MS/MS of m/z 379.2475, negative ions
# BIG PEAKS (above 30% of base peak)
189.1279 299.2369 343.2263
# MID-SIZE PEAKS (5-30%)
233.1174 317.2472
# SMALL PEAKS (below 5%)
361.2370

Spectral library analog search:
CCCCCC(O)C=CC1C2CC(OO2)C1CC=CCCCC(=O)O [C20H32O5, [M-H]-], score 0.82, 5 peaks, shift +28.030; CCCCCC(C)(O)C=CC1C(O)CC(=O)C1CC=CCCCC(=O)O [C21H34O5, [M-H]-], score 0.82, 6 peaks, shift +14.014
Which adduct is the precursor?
[M-H]-
Which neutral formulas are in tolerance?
C16H29FN10 (-3.4 ppm), C22H36O5 (-3.9 ppm), C18H40N2O2S2 (+4.4 ppm); 13 CHNOPSFCl formulas within 5 ppm
What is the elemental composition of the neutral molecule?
C22H36O5
Annotated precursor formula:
C22H35O5-
Name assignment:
Limaprost
Candidate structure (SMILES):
CCCCC(C)CC(O)C=CC1C(O)CC(=O)C1CCCCC=CC(=O)O
Instrument:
Orbitrap ID-X
Energy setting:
20% (normalized)
